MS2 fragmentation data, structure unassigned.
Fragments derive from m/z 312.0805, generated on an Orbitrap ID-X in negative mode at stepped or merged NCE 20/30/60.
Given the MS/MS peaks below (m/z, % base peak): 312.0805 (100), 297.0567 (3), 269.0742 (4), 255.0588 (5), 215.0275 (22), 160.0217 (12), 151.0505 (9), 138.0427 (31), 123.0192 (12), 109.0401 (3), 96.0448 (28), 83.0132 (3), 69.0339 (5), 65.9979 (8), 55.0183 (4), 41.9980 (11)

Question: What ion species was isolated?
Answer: [M-H]-
Question: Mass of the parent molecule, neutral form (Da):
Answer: 313.0885
Question: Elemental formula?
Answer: C16H15N3O2S
Question: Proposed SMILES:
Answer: Cc1noc(C)c1C(=O)NCc1ccnc(-c2cccs2)c1
